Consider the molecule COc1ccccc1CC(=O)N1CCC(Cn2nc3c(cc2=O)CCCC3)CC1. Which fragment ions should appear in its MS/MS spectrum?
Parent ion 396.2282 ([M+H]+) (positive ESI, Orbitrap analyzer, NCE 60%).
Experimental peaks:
<peaks>
(91.0538,9) (C7H7+)
(93.0695,5) (C7H9+)
(98.0960,100) (C6H12N+)
(109.0643,3) (C7H9O+)
(121.0644,24) (C8H9O+)
(151.0862,4) (C8H11N2O+)
</peaks>
